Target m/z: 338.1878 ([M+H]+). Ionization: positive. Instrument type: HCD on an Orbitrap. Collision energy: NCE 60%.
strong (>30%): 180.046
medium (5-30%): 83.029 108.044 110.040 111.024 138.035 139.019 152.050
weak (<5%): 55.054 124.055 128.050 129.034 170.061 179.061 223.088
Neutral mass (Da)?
337.1802
What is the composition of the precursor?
C17H25FN3O3+
Formula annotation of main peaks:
180.046 C9H7FNO2+, 152.050 C8H7FNO+, 138.035 C7H5FNO+, 110.040 C6H5FN+, 108.044 C6H6NO+
Fragment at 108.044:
C6H6NO+
Going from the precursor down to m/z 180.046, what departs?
C8H18N2O
Which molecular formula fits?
C17H24FN3O3
How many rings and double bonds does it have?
7
Substructures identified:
amide, alcohol, tertiary amine, benzene ring, piperazine, aryl fluoride
Assigned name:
N-{4-fluoro-3-[4-(1-hydroxybutan-2-yl)piperazine-1-carbonyl]phenyl}acetamide
Please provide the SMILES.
c1(C(=O)N2CCN(C(CC)CO)CC2)cc(NC(C)=O)ccc1F
